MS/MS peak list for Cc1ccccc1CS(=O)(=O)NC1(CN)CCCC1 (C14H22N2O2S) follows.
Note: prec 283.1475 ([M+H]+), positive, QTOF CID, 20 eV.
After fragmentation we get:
(81.0700 8) C6H9+,
(98.0967 73) C6H12N+,
(105.0702 100) C8H9+,
(202.1596 29),
(219.1860 7),
(283.1478 12) C14H23N2O2S+
Collision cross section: 161.9
